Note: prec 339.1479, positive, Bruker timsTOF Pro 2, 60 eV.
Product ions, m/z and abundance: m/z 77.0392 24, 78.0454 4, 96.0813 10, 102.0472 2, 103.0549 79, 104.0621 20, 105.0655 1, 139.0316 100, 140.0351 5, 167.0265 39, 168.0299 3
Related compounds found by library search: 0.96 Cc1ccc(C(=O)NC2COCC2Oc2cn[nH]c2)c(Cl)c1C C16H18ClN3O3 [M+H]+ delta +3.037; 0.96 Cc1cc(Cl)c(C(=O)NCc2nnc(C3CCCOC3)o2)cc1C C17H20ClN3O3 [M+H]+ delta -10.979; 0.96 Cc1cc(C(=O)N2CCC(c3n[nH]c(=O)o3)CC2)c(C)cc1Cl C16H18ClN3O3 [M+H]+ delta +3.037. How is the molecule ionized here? [M+H]+. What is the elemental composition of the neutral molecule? C17H23ClN2O3. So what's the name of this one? 2-[1-(4-chloro-2,5-dimethylbenzoyl)-3-hydroxypiperidin-3-yl]-N-methylacetamide. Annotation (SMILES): CNC(=O)CC1(O)CCCN(C(=O)c2cc(C)c(Cl)cc2C)C1.
